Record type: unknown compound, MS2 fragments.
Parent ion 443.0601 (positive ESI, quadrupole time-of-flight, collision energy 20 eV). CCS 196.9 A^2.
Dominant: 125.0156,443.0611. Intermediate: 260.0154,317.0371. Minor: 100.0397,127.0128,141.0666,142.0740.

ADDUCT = [M+H]+
FORMULA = C19H20Cl2N2O4S
SMILES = CN(Cc1ccc(Cl)cc1)C(=O)C1CN(S(=O)(=O)c2ccccc2Cl)CCO1
